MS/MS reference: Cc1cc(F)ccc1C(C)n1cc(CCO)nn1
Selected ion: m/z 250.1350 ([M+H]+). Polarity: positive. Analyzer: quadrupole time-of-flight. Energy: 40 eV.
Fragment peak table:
137.0768 100
115.0550 45
117.0706 34
91.0550 19
114.0669 19
135.0616 7
109.0454 6
102.0475 2
96.0563 2
